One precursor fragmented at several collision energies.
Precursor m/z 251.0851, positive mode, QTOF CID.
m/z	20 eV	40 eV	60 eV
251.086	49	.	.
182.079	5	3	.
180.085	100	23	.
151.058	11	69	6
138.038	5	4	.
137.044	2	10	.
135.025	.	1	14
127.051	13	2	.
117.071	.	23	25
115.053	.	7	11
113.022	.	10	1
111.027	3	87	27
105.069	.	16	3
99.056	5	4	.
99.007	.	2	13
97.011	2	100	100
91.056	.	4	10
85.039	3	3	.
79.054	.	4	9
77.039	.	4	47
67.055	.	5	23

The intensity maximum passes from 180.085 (C10H14NS+) at low energy to 97.011 (C5H5S+) at high energy.
Adduct: [M+H-NH3]+
Formula: C12H17N3O2S
Smiles: CC1CC(c2ccsc2)CN1CC(=O)NC(N)=O
Name: {2-[2-methyl-4-(thiophen-3-yl)pyrrolidin-1-yl]acetyl}urea
